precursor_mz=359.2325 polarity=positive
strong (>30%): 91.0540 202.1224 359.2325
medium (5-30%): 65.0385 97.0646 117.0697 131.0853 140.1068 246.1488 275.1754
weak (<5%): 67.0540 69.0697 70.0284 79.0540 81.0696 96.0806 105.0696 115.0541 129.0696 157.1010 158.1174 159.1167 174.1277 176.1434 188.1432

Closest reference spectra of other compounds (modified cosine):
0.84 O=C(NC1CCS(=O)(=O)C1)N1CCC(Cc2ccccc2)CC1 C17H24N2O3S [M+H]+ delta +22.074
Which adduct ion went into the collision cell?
[M+H]+
Formulas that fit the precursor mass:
C11H28F2N8O3 (-0.1 ppm), C19H32F2N2S (-0.6 ppm), C21H30N2O3 (-1.2 ppm), C16H31ClN6O (+1.2 ppm), C15H31N6O2P (+1.7 ppm); 15 CHNOPSFCl formulas within 5 ppm
Suggest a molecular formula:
C21H30N2O3
Major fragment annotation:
202.1224 C13H16NO+; 117.0697 C9H9+; 91.0540 C7H7+
Which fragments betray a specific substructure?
91.0540 = benzyl/tropylium
Any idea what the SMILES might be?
O=C(N1CCC(Cc2ccccc2)CC1)N1CCOC2(CCCOC2)C1
MS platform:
Orbitrap ID-X, MSn scans merged into one pseudo-MS2
Which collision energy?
stepped or merged NCE 20/30/40/60
